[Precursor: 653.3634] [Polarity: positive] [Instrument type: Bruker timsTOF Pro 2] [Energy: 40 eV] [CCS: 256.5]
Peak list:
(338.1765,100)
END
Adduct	[2M+Na]+
Formula	C16H29NO3S
Rdbe	3
